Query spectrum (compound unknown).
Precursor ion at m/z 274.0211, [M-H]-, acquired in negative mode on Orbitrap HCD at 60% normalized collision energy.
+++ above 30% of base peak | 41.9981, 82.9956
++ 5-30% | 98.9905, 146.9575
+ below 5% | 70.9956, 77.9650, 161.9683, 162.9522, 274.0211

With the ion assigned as [M-H]-, the free molecule has mass 274.0211 + 1.0073 = 275.0284.
For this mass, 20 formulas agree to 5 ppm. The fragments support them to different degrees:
C10H13NO4S2 -0.8 ppm, 100%
C8H7F2N5O2S -1.7 ppm, 88%
C7H11F2NO6S +3.1 ppm, 88%
C9H11FN3O2PS -3.6 ppm, 88%
C7H14FNO5S2 -5.0 ppm, 100%
Fragment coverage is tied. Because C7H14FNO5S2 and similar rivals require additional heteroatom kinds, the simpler C10H13NO4S2 is chosen (-0.8 ppm; RDBE 5).
How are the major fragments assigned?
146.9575 C4H3O2S2-, loss of C6H9NO2
82.9956 C4H3S-, loss of C6H9NO4S
41.9981 CNO-, loss of C9H12O3S2; cyanate
Parts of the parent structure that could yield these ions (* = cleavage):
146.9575 *S(=O)(=O)c1cccs1
82.9956 *c1cccs1
The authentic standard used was 3-methyl-N-(thiophene-2-sulfonyl)oxolane-3-carboxamide, C10H13NO4S2, SMILES CC1(C(=O)NS(=O)(=O)c2cccs2)CCOC1.
